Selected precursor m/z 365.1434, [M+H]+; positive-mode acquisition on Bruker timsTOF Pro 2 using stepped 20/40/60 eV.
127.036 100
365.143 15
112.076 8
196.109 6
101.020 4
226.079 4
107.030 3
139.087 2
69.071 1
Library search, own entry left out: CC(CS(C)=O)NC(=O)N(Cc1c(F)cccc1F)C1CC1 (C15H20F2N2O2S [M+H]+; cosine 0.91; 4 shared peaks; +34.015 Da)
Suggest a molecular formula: C17H18F2N4O3
What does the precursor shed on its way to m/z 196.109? C8H5F2NO
Moieties: amide, lactam, benzene ring, aryl fluoride
Resolved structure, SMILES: CCC1(c2nc(CC(=O)NCc3ccc(F)c(F)c3)no2)CCNC1=O
